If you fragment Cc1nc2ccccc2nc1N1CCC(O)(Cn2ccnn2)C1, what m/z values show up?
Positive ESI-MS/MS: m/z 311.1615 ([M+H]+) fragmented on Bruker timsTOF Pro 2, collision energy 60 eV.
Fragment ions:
large (above 30% of base peak): 143.0612 [C9H7N2+]; 102.0345
medium (5-30%): 145.0766 [C9H9N2+]; 130.0407 [C7H4N3+]; 116.0503; 75.0237
small (below 5%): 184.0883 [C11H10N3+]; 172.0878 [C10H10N3+]; 157.0766 [C10H9N2+]; 92.0500; 76.0194
Ion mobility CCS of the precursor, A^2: 167.5
